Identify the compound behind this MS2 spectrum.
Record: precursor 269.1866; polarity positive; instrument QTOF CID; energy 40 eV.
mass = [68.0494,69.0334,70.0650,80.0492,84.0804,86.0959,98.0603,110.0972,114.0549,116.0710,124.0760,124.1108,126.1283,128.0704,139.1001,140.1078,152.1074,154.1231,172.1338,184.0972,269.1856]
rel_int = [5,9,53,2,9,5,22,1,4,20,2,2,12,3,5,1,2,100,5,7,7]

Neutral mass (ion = [M+H]+): 269.1866 - 1.0073 = 268.1793 Da.
10 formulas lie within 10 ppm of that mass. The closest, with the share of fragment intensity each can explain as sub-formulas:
C14H24N2O3 +2.4 ppm, 99%
C8H25N6O2P +6.2 ppm, 82%
C12H21FN6 -6.9 ppm, 83%
C7H21FN8O2 +8.1 ppm, 77%
m/z 116.0710 cannot arise from C12H21FN6, but from C14H24N2O3 it is readily C5H10NO2+.
Fragment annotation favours C14H24N2O3, with a +2.4 ppm error and RDBE of 4.
Annotated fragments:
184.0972 C9H14NO3+, loss of C5H11N
154.1231 C9H16NO+, loss of C5H9NO2
126.1283 C8H16N+, loss of C6H9NO3
116.0710 C5H10NO2+, loss of C9H15NO
98.0603 C5H8NO+, loss of C9H17NO2
86.0959 C5H12N+, loss of C9H13NO3
84.0804 C5H10N+, loss of C9H15NO3
70.0650 C4H8N+, loss of C10H17NO3; pyrrolinium (proline/pyrrolidine immonium)
69.0334 C4H5O+, loss of C10H20N2O2
Substructure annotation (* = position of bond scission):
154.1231 *C(=O)C1CCN(CC(C)C)C1
126.1283 *C1CCN(CC(C)C)C1
116.0710 *N1CCCC1C(=O)O
What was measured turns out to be CC(C)CN1CCC(C(=O)N2CCCC2C(=O)O)C1, i.e. C14H24N2O3.
